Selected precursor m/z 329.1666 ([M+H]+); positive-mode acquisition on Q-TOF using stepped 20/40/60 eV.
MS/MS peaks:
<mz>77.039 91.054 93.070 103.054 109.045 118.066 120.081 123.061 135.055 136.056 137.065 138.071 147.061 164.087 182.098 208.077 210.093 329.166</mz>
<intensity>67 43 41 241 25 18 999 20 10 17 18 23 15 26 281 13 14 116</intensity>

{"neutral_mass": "328.1587", "precursor_ion": "C19H22FN2O2+", "fragments": "182.098 C10H13FNO+; 120.081 C8H10N+; 103.054 C8H7+; 91.054 C7H7+; 77.039 C6H5+", "diagnostic_ions": "120.081 = phenylalanine immonium, 109.045 = fluorobenzyl, 91.054 = benzyl/tropylium, 77.039 = phenyl", "formula": "C19H21FN2O2", "groups": "amide; primary amine; benzene ring; morpholine; aryl fluoride", "smiles": "NC(Cc1ccccc1)C(=O)N1CCOC(c2cccc(F)c2)C1"}
